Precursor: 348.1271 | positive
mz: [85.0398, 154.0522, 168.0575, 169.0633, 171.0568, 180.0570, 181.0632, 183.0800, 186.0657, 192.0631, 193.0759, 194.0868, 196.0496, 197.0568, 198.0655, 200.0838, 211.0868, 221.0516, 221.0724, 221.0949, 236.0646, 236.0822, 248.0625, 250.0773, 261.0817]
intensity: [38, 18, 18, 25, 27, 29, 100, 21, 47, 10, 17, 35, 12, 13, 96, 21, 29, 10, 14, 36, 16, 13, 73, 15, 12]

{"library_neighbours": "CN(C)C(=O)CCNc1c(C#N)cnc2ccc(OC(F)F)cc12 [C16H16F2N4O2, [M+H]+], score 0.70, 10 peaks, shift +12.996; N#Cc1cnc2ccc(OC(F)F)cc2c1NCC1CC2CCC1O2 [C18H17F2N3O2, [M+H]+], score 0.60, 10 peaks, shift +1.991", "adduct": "[M+H]+", "formula": "C16H15F2N5O2", "groups": "nitrile, urea, benzene ring, pyridine, pyrrolidine", "smiles": "N#Cc1cnc2ccc(OC(F)F)cc2c1N1CCC(NC(N)=O)C1", "instrument": "Bruker timsTOF Pro 2", "collision_energy": "60 eV", "ccs": "176.5"}
